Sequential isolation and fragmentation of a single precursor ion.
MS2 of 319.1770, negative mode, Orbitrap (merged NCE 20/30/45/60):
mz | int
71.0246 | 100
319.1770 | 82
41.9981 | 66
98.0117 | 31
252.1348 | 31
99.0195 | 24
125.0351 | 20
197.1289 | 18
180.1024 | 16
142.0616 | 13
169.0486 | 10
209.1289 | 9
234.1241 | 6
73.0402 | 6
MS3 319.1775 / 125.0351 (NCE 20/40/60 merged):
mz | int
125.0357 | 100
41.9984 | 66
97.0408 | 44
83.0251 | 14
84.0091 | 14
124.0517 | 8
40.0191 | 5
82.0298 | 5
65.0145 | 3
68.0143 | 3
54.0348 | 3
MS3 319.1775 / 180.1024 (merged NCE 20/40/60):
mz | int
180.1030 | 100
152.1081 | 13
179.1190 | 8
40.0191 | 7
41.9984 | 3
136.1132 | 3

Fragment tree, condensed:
C16H23N4O3-, minus C11H18N2O gives C5H5N2O2-
C16H23N4O3-, minus C6H9N3O gives C10H14NO2-
Adduct	[M-H]-
Formula	C16H24N4O3
Name	2-(cyclohexylformamido)-N-[(3-cyclopropyl-1,2,4-oxadiazol-5-yl)methyl]propanamide
Smiles	CC(NC(=O)C1CCCCC1)C(=O)NCc1nc(C2CC2)no1
